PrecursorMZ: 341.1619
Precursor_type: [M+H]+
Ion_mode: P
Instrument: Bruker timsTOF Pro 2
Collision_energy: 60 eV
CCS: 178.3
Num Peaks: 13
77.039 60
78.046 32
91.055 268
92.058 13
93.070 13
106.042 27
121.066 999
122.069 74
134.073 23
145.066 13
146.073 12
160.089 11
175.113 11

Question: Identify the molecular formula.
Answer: C18H20N4O3
Question: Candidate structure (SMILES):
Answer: COc1cccc(C2(c3nc(Cc4noc(C)n4)no3)CCCC2)c1
Question: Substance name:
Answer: 5-[1-(3-methoxyphenyl)cyclopentyl]-3-[(5-methyl-1,2,4-oxadiazol-3-yl)methyl]-1,2,4-oxadiazole
